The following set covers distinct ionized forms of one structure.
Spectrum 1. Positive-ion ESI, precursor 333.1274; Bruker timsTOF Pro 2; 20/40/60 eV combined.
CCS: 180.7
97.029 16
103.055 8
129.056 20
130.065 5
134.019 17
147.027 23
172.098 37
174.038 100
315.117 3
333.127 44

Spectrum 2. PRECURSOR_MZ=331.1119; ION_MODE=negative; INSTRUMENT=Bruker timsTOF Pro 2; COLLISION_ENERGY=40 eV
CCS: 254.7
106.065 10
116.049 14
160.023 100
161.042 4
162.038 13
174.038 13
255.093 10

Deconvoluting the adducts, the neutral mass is 332.1201 from 333.1274 as [M+H]+, 332.1192 from 331.1119 as [M-H]-.
Candidate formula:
C17H20N2O3S
Annotate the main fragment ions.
from the [M+H]+ precursor, 315.117 C17H19N2O2S+; 174.038 C10H8NS+; 172.098 C8H14NO3+; 129.056 C6H9O3+; 97.029 C5H5O2+
Report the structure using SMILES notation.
COCC1(C(=O)O)CCN(Cc2ncc(-c3ccccc3)s2)C1
